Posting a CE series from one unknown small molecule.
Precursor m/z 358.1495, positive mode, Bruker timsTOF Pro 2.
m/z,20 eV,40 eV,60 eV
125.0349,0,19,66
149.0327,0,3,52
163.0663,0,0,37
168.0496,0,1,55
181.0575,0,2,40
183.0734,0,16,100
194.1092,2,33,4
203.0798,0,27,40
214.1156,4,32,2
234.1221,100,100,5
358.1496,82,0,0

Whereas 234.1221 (C10H15F3N3+) is the most intense fragment under gentle conditions, 183.0734 (C9H9F2N2+) prevails under harsh ones.
{"adduct": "[M+H]+", "formula": "C15H18F3N5O2", "smiles": "Cc1conc1NC(=O)N(C)CC1CCc2nc(C(F)(F)F)cn2C1"}
